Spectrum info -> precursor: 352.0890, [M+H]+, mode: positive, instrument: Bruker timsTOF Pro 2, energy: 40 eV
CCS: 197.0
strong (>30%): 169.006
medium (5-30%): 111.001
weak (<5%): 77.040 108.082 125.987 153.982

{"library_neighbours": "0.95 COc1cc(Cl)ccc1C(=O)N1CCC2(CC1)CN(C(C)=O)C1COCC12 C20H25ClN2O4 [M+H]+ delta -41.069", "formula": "C16H18ClN3O2S", "precursor_ion": "C16H19ClN3O2S+", "fragments": "111.001 C4H3N2S+; 108.082 C7H10N+", "rdbe": "9", "smiles": "C1CC(c2cnc(NC(=O)c3cc(Cl)ccc3OC)s2)CCN1"}
